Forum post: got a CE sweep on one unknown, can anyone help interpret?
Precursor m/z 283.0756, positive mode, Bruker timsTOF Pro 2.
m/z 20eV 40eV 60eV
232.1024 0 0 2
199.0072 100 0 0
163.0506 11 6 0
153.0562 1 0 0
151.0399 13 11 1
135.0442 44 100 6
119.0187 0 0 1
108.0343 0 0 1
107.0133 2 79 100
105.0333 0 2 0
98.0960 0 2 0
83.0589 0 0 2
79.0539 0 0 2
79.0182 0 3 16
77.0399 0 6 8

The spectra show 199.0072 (C8H7O4S+) as the strongest signal at low energy, with 107.0133 (C6H3O2+) taking its place at high energy.
Q: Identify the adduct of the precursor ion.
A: [M+H]+
Q: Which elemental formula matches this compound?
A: C12H14N2O4S
Q: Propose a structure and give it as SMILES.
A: CN(CCC#N)S(=O)(=O)c1ccc2c(c1)OCCO2
